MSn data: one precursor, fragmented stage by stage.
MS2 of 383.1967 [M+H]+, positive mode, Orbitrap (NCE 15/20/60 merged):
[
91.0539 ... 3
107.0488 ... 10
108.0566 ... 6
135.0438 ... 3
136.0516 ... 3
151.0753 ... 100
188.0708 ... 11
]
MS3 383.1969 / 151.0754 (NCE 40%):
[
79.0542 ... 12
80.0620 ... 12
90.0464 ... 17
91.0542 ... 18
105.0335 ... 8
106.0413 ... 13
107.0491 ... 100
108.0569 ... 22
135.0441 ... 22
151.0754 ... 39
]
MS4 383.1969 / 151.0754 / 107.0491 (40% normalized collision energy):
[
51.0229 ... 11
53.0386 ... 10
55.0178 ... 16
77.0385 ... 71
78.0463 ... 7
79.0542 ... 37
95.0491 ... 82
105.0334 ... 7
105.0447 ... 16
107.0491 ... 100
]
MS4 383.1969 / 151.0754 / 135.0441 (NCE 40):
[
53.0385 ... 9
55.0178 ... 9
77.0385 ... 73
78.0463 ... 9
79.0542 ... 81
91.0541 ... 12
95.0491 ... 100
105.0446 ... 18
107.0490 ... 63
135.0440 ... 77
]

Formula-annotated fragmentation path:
C22H27N2O4+, minus C13H16N2O2 gives C9H11O2+, minus C2H4O gives C7H7O+
C22H27N2O4+, minus C13H16N2O2 gives C9H11O2+, minus CH4 gives C8H7O2+
FORMULA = C22H26N2O4
SMILES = O=C(c1ccc2c(c1)CCCC(=O)N2)N(CC)Cc1ccc(OC)c(OC)c1
